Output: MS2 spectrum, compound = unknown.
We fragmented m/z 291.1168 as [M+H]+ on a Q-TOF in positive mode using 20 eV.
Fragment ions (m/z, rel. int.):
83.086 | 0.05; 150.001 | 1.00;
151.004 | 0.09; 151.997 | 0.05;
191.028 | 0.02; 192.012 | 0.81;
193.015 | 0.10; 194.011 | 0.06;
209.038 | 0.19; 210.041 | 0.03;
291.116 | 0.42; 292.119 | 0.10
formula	C15H18N2O2S
smiles	Cc1onc(-c2cccs2)c1C(=O)NC1CC(C)(C)C1
